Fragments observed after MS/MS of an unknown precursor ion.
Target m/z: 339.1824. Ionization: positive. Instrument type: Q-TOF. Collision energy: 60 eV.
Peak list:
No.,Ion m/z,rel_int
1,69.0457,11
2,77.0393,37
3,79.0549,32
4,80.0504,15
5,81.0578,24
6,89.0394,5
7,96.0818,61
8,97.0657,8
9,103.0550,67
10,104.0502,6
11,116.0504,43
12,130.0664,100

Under [M+H]+, neutral M equals 339.1824 - 1.0073 = 338.1751 Da.
Mass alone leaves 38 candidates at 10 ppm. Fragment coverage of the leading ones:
C16H23FN4O3 -0.9 ppm, 100%
C17H27N2O3P -2.4 ppm, 100%
C19H22N4O2 +2.5 ppm, 100%
Parsimony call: C19H22N4O2 (+2.5 ppm, RDBE 11) beats C16H23FN4O3, which covers the fragments equally but needs more heteroatom kinds.
Major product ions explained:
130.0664 C9H8N+, loss of C10H15N3O2
116.0504 C8H6N+, loss of C11H17N3O2
103.0550 C8H7+, loss of C11H16N4O2
96.0818 C6H10N+, loss of C13H13N3O2
77.0393 C6H5+, loss of C13H18N4O2; phenyl
Identified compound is rac-3-(4-cyanophenyl)-N-[(1R,2R)-2-hydroxy-4-[(1H-imidazol-1-yl)methyl]cyclopentyl]propanamide; C19H22N4O2; N#Cc1ccc(CCC(=O)NC2CC(Cn3ccnc3)CC2O)cc1
